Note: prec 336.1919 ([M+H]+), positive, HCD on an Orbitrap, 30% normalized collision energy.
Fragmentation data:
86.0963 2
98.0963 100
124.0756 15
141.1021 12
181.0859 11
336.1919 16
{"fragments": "141.1021 C7H13N2O+; 124.0756 C7H10NO+; 98.0963 C6H12N+", "formula": "C17H25N3O4", "rdbe": "7", "groups": "amide; methoxy; tertiary amine; benzene ring; piperidine", "smiles": "COc1cc(C=NNC(=O)CN2CCCCC2)cc(OC)c1OC"}
